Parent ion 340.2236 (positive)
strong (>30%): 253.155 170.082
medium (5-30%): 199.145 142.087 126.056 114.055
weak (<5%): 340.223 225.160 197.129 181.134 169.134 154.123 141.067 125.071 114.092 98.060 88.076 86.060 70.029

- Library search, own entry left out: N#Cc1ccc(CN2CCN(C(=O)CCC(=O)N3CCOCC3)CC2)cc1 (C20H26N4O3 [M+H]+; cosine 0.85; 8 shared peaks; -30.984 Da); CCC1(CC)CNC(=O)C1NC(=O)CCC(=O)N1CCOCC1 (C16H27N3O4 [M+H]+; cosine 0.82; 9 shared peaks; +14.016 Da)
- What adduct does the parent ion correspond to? [M+H]+
- What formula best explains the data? C17H29N3O4
- Which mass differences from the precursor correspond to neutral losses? C4H9NO (morpholine) to 253.155
- Candidate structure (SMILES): CC(C)CN1CCN(C(=O)CCC(=O)N2CCOCC2)C(C)C1=O
- Which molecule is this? 1-[2-methyl-4-(2-methylpropyl)-3-oxopiperazin-1-yl]-4-(morpholin-4-yl)butane-1,4-dione
- MS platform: Bruker timsTOF Pro 2
- CE: 20/40/60 eV combined
- Collision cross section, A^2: 189.9
